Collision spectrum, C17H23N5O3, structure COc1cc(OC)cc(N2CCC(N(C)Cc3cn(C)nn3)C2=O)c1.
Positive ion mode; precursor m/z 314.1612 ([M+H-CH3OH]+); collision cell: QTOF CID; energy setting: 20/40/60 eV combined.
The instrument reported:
82.0403;3 [C3H4N3+]
91.0547;7 [C7H7+]
110.0720;100 [C5H8N3+]
117.0706;4
144.0814;4 [C10H10N+]
153.0780;66 [C6H9N4O+]
162.0922;42 [C10H12NO+]
314.1615;14 [C16H20N5O2+]
CCS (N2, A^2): 174.9
